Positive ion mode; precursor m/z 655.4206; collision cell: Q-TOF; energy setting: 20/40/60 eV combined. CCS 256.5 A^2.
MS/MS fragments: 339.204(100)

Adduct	[2M+Na]+
Formula	C19H28N2O2
